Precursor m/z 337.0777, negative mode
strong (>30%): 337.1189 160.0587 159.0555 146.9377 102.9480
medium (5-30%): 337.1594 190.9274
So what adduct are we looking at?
[M+Cl]-
Formula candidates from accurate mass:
C16H18N2O2S (-2.0 ppm), C24H14 (-4.1 ppm), C12H21ClF2O4 (-4.5 ppm); 23 CHNOPSFCl formulas within 5 ppm
Top-ranked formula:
C16H18N2O2S
Which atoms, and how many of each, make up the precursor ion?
C16H18ClN2O2S-
Instrument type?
Orbitrap ID-X
Energy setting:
30% (normalized)
